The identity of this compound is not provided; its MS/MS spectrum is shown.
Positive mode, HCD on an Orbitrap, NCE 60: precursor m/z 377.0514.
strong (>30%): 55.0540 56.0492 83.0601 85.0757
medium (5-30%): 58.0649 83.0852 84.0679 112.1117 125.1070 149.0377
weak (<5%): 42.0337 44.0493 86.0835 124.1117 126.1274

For [M+H]+ the neutral molecule weighs 377.0514 - 1.0073 = 376.0441.
Elemental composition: C14H21BrN2O3S, -4.0 ppm, RDBE 5.
Fragment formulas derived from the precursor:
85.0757 C4H9N2+, loss of C10H13BrO3S
83.0852 C6H11+, loss of C8H11BrN2O3S
83.0601 C4H7N2+, loss of C10H15BrO3S
56.0492 C3H6N+, loss of C11H16BrNO3S
55.0540 C4H7+, loss of C10H15BrN2O3S
Fragment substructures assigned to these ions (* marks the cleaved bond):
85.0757 *N1CCN(*)CC1
83.0852 *C1CCCCC1
83.0601 *N1CCN(*)CC1
Record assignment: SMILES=N1(S(=O)(=O)c2ccc(Br)o2)CCN(C2CCCCC2)CC1; formula=C14H21BrN2O3S
